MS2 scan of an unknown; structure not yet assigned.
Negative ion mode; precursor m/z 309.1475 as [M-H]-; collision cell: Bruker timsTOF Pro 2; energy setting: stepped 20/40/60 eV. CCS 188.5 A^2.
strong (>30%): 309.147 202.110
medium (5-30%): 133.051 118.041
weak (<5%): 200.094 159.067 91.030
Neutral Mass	310.1542
Precursor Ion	C16H17N6O-
Formula	C16H18N6O
Rdbe	11
Smiles	Cc1[nH]ccc1C(=O)N1CCC(Nc2ccc3nccn3n2)C1
